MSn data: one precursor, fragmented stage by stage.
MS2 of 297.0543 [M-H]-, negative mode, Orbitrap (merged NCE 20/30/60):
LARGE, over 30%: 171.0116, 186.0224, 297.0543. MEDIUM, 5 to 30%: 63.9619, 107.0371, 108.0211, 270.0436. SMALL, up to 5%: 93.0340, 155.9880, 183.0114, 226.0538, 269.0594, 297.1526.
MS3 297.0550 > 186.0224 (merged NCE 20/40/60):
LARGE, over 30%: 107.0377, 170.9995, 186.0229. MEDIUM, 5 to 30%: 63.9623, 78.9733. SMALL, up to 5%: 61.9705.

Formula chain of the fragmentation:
C12H13N2O5S- -(C5H5NO2)-> C7H8NO3S-
Q: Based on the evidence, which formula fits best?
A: C12H14N2O5S
Q: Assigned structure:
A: COc1ccc(S(=O)(=O)NC2CCC(=O)NC2=O)cc1
